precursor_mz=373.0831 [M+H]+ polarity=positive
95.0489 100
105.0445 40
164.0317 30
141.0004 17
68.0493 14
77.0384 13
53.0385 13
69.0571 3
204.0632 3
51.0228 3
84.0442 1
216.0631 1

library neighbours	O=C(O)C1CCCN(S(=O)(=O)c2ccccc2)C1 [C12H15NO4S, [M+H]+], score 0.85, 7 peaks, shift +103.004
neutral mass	372.0755
formula	C16H15F3N2O3S
precursor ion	C16H16F3N2O3S+
diagnostic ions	77.0384 = phenyl
smiles	C1CN(S(=O)(=O)c2ccccc2)CC1Oc1cc(C(F)(F)F)ccn1
instrument	Orbitrap ID-X
collision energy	NCE 60%
